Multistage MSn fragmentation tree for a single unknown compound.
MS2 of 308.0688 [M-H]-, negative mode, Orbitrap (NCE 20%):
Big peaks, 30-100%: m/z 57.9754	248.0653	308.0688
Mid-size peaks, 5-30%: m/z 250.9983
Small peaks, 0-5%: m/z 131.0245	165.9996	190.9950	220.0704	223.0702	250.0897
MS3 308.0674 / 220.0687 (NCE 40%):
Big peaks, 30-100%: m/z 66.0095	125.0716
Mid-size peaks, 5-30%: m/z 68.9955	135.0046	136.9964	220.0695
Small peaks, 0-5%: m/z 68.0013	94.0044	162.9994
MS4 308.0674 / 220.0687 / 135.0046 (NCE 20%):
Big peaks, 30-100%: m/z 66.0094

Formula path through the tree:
C11H13F3N3O2S-, minus FH5O2S gives C11H8F2N3-
Q: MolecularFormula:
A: C11H14F3N3O2S
Q: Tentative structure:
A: CC(C)(C)C(=O)NC1(C(F)(F)F)N=C2SCCN2C1=O
